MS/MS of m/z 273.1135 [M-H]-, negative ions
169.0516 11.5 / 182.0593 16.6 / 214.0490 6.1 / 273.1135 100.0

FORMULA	C17H14N4
FRAGMENTS	182.0593 C10H6N4-, 169.0516 C9H5N4-
RDBE	13
NAME	Senexin A
SMILES	N#Cc1ccc2ncnc(NCCc3ccccc3)c2c1
INSTRUMENT	Orbitrap ID-X
COLLISION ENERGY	NCE 20
